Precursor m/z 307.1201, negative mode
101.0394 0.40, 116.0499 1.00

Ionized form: [M-H]-
Mass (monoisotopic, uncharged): 308.1273
Based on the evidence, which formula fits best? C17H16N4O2
Give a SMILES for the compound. COc1ccccc1NC(=O)Cn1cc(-c2ccccc2)nn1
MS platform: Orbitrap ID-X
Energy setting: NCE 60
